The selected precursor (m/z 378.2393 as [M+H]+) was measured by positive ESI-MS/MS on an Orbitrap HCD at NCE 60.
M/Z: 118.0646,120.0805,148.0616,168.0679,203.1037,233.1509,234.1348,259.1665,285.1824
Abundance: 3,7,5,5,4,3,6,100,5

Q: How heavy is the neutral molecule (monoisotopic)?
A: 377.2328
Q: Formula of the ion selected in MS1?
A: C21H28N7+
Q: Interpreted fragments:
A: 285.1824 C15H21N6+, 259.1665 C13H19N6+, 203.1037 C9H11N6+, 148.0616 C6H6N5+, 120.0805 C8H10N+
Q: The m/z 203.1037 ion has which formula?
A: C9H11N6+
Q: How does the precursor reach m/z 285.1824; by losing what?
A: C6H7N
Q: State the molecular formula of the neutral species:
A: C21H27N7
Q: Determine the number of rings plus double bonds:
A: 12
Q: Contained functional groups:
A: aniline nitrogen, benzene ring, piperidine, piperazine, pyrazole, pyrimidine
Q: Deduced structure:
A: Cn1ncc2c(N3CCCCC3)nc(N3CCN(c4ccccc4)CC3)nc21
